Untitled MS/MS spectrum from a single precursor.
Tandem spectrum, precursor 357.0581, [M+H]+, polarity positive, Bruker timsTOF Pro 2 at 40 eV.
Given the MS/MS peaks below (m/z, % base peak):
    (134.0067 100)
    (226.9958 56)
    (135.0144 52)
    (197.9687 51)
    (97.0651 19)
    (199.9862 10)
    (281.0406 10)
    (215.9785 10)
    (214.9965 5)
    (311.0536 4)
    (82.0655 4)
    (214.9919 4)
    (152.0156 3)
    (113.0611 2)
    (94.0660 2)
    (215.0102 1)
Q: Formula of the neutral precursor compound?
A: C14H16N2O5S2
Q: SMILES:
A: O=C(O)C1(CNS(=O)(=O)c2cnc3ccsc3c2)CCOCC1
Q: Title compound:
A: 4-({thieno[3,2-b]pyridine-6-sulfonamido}methyl)oxane-4-carboxylic acid
